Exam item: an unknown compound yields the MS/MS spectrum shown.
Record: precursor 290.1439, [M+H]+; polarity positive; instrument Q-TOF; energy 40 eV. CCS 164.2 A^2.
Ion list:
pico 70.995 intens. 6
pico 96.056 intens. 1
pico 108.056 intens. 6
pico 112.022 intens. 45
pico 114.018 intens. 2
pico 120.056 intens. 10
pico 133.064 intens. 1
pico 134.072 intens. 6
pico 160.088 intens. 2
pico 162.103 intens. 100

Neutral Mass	289.1361
Precursor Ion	C14H20N5S+
Fragments	162.103 C9H12N3+, 120.056 C6H6N3+, 112.022 C5H6NS+
Formula	C14H19N5S
Groups	secondary amine; pyrrolidine; thiazole
Smiles	C(NCC1CCCN1c1cccnn1)c1cnc(C)s1
